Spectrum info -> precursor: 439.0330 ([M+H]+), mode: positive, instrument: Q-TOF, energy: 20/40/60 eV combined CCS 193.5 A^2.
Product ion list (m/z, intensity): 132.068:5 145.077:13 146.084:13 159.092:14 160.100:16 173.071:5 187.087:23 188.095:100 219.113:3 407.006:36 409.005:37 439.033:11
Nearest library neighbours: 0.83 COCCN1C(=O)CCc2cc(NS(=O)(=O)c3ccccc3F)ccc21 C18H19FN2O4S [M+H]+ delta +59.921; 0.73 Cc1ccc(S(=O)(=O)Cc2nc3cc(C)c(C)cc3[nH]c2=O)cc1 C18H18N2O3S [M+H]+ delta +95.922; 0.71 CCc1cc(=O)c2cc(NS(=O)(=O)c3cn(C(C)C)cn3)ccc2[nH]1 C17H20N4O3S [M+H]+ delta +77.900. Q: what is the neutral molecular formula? C18H19BrN2O4S. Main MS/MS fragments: 407.006 C17H16BrN2O3S+; 188.095 C11H12N2O+; 187.087 C11H11N2O+. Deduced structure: COCCN1C(=O)CCc2cc(NS(=O)(=O)c3ccccc3Br)ccc21.
